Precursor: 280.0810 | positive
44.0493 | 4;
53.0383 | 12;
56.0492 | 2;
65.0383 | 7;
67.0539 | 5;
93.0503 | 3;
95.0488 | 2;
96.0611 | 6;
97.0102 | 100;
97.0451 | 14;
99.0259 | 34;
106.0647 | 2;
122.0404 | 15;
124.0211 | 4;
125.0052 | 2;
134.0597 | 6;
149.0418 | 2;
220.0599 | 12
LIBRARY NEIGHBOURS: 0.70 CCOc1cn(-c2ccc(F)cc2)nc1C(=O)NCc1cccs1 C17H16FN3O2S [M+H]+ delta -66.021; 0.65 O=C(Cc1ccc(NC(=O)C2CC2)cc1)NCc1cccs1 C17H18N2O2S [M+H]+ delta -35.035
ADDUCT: [M+H-H2O]+
NEUTRAL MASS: 297.0842
FORMULA: C12H16BNO5S
NEUTRAL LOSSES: C2H4O2 (acetic acid) to 220.0599
NAME: Vaborbactam
SMILES: O=C(O)CC1CCC(NC(=O)Cc2cccs2)B(O)O1
INSTRUMENT: Orbitrap ID-X
COLLISION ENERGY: NCE 60%
